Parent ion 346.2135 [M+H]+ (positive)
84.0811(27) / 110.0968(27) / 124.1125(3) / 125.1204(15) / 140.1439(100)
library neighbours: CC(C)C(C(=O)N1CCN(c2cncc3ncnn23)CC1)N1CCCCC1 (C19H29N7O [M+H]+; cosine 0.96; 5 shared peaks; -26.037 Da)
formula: C19H27N3O3
fragments: 140.1439 C9H18N+, 125.1204 C8H15N+, 110.0968 C7H12N+, 84.0811 C5H10N+
rdbe: 8
groups: amide; lactam; tertiary amine; benzene ring; piperidine
smiles: C(=O)(Nc1ccc2c(c1)NC(=O)C(C)O2)C(C(C)C)N1CCCCC1
instrument: Bruker timsTOF Pro 2
collision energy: 60 eV
ccs: 193.2
